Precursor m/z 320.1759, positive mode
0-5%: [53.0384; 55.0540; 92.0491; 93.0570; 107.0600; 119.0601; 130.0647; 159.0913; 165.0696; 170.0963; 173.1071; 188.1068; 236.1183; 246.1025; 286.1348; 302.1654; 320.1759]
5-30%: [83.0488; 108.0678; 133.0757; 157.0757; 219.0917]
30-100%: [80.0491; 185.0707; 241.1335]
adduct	[M+H]+
candidate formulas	C20H21N3O (+0.5 ppm), C10H19F2N9O (+1.8 ppm), C12H25N5O3S (+2.5 ppm), C8H24F2N7O2P (-3.4 ppm), C15H21F4N3 (+4.6 ppm); 11 CHNOPSFCl formulas within 5 ppm
formula	C20H21N3O
smiles	CC1(C)CC(=O)C2=C(C1)Nc1ccccc1NC2c1ccccn1
instrument	Orbitrap ID-X
collision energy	NCE 60%
